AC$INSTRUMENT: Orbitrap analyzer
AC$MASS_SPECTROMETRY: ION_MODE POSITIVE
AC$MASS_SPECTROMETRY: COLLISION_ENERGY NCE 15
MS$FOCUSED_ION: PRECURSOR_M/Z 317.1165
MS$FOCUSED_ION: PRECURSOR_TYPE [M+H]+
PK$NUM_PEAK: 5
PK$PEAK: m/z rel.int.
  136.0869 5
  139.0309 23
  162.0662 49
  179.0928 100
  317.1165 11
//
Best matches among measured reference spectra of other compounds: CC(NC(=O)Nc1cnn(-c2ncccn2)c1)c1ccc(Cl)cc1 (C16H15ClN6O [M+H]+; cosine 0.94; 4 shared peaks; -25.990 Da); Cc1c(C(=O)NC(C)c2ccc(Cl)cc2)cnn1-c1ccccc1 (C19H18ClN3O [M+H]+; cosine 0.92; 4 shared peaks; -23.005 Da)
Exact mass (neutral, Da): 316.1091
Formula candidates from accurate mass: C16H17ClN4O (+0.4 ppm), C15H17N4O2P (+1.0 ppm), C13H26ClFOS2 (-1.7 ppm), C16H16F4O2 (+1.8 ppm); 28 CHNOPSFCl formulas within 5 ppm
What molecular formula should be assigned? C16H17ClN4O
Annotate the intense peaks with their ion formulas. 179.0928 C8H11N4O+; 162.0662 C8H8N3O+; 139.0309 C8H8Cl+; 136.0869 C7H10N3+
functional_groups: urea; benzene ring; aryl chloride
Proposed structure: CC(NC(=O)N1CCc2nccnc2C1)c1cccc(Cl)c1
